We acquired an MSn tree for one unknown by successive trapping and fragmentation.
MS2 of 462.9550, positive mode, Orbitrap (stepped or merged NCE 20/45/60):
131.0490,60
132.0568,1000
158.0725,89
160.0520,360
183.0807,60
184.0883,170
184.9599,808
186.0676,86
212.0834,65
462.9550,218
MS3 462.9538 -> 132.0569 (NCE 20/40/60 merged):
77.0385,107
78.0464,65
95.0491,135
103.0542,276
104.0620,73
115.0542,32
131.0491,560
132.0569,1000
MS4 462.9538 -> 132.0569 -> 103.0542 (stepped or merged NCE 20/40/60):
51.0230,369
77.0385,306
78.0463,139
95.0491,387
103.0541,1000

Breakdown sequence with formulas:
C20H17Br2O3+ -(C11H9Br2O2)-> C9H8O+ -(CHO)-> C8H7+
Which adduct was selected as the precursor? [M+H]+
Give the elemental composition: C20H16Br2O3
Molecule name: Histone Acetyltransferase Inhibitor II
Enter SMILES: O=C1C(=Cc2ccc(O)c(Br)c2)CCCC1=Cc1ccc(O)c(Br)c1
